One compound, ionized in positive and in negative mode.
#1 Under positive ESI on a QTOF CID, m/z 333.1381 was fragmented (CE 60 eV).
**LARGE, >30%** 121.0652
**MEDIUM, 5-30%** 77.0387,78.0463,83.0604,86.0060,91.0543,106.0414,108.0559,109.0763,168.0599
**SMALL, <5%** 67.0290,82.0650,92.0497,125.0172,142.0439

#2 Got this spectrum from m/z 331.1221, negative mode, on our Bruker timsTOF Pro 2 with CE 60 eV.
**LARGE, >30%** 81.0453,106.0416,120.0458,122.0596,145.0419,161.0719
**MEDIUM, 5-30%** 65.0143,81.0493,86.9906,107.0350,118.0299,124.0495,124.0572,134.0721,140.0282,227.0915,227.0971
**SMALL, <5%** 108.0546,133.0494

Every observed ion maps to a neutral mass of 332.1308 from 333.1381 as [M+H]+; 332.1294 from 331.1221 as [M-H]-.
Question: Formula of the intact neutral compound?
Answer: C16H20N4O2S
Question: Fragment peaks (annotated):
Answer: from the [M+H]+ precursor, 168.0599 C7H10N3S+; 121.0652 C8H9O+; 91.0543 C7H7+; 78.0463 C6H6+; 77.0387 C6H5+
Question: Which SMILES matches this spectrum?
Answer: n1c(N)cc(C)nc1SC(C)C(=O)NCc1ccc(OC)cc1
